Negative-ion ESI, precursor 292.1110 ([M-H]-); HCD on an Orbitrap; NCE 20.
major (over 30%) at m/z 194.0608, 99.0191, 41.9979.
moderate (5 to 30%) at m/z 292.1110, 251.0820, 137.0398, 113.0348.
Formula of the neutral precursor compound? C14H16FN3O3. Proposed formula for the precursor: C14H15FN3O3-. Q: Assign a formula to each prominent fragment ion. 113.0348 C4H5N2O2-, 41.9979 CNO-. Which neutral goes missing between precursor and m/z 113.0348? C10H10FNO. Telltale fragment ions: 41.9979 = cyanate. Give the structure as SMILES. o1cc(NC(=O)NCC(C)(O)c2ccc(F)cc2)c(C)n1.
